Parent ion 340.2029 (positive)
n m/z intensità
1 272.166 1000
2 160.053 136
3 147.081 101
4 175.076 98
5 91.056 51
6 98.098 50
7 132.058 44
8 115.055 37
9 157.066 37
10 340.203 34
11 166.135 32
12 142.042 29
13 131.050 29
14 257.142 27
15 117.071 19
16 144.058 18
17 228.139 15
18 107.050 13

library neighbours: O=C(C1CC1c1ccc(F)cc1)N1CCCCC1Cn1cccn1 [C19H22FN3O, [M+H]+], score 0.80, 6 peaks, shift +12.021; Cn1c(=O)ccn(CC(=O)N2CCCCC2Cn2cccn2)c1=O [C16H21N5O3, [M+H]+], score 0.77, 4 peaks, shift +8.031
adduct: [M+H]+
formula: C20H25N3O2
fragments: 272.166 C17H22NO2+; 175.076 C11H11O2+; 160.053 C8H6N3O+; 147.081 C10H11O+; 132.058 C7H6N3+; 115.055 C9H7+; 98.098 C6H12N+; 91.056 C7H7+
rdbe: 10
smiles: COc1ccc(C2CC2C(=O)N2CCCCC2Cn2cccn2)cc1
name: 1-[2-(4-methoxyphenyl)cyclopropanecarbonyl]-2-[(1H-pyrazol-1-yl)methyl]piperidine
instrument: Bruker timsTOF Pro 2
collision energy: 20/40/60 eV combined
ccs: 188.3
